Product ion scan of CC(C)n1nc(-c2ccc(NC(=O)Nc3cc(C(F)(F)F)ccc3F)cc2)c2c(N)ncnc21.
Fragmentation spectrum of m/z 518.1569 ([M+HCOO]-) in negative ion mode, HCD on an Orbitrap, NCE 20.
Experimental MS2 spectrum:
+++ [> 30 %]	293.1146
++ [5–30 %]	178.0282, 267.1356 [C14H15N6-], 472.1504 [C22H18F4N7O-]
